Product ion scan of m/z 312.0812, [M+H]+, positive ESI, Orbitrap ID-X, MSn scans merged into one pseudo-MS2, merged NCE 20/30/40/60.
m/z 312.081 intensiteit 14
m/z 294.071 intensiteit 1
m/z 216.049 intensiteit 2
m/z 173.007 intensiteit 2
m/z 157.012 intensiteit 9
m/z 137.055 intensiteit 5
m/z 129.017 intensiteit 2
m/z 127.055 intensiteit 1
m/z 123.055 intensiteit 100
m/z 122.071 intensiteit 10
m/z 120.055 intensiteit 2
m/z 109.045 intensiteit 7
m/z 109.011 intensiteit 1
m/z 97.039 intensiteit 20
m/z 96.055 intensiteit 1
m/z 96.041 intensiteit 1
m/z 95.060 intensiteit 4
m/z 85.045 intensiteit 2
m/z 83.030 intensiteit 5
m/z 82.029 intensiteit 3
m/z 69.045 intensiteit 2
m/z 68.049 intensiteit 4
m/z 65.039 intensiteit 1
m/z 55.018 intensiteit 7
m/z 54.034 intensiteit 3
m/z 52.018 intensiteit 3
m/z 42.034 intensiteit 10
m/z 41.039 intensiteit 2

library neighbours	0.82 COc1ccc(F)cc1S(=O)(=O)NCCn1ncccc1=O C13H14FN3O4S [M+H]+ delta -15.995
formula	C13H14FN3O3S
diagnostic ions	109.045 = fluorobenzyl
groups	sulfonamide, benzene ring, aryl fluoride
smiles	Cc1cc(S(=O)(=O)NCCn2ncccc2=O)ccc1F
